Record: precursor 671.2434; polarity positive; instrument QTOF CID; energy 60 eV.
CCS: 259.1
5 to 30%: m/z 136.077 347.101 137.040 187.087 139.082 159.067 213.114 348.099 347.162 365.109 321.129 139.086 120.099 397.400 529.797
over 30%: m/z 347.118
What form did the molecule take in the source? [2M+Na]+. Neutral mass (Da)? 324.1274. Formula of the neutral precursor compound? C19H17FN2O2. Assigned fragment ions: 187.087 C11H11N2O+; 137.040 C8H6FO+. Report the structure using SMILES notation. O=C(c1ccc(CF)cc1)N1CCC2(C1)C(=O)Nc1ccccc12. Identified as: 1'-[4-(fluoromethyl)benzoyl]-1,2-dihydrospiro[indole-3,3'-pyrrolidin]-2-one.
